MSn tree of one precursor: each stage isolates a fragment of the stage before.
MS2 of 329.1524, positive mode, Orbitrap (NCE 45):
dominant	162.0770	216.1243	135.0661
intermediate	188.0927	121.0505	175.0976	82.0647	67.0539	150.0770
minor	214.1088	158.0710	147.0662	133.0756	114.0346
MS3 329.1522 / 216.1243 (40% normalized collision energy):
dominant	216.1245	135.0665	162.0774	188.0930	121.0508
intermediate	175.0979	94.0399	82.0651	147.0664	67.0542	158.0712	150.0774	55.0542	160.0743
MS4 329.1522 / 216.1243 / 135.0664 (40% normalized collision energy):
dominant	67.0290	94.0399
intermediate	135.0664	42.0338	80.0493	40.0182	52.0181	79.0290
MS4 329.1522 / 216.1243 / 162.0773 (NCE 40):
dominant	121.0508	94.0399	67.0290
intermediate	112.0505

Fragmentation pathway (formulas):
C16H18FN6O+, minus C5H4FNO gives C11H14N5+, minus C5H7N gives C6H7N4+
C16H18FN6O+, minus C5H4FNO gives C11H14N5+, minus C4H6 gives C7H8N5+
Adduct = [M+H]+
Formula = C16H17FN6O
Smiles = Cc1nnc2c(N3CCC(COc4ccc(F)cn4)C3)nccn12
